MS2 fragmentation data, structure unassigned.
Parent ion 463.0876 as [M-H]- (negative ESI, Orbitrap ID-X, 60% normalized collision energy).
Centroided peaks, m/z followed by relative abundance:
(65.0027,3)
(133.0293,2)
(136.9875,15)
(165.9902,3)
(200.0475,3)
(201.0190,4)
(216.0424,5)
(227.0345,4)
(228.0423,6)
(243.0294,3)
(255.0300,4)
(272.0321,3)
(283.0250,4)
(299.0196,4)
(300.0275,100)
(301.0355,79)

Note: [M-H]- assumed; M = 463.0876 + 1.0073 = 464.0949 Da.
5 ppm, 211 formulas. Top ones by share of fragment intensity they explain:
C15H21FN6O6S2 +0.2 ppm, 100%
C13H15F3N10O4S -0.4 ppm, 99%
C21H20O12 -1.3 ppm, 100%
Result: C21H20O12 (-1.3 ppm, RDBE 12). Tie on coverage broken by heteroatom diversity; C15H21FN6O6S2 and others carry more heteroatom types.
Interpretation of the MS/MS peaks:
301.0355 C15H9O7-, loss of an anhydrohexose (C6H10O5)
300.0275 C15H8O7-, loss of C6H11O5
299.0196 C15H7O7-, loss of C6H12O5
283.0250 C15H7O6-, loss of a hexose (C6H12O6)
255.0300 C14H7O5-, loss of C7H12O7
201.0190 C11H5O4-, loss of C10H14O8
65.0027 C4HO-, loss of C17H18O11
Assign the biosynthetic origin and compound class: Shikimates and Phenylpropanoids > Flavonoids
What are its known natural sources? Globularia alypum, Salvia rosmarinus, Salvia officinalis
Matched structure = 6-Hydroxyluteolin 7-glucoside, C21H20O12, O=c1cc(-c2ccc(O)c(O)c2)oc2cc(OC3OC(CO)C(O)C(O)C3O)c(O)c(O)c12
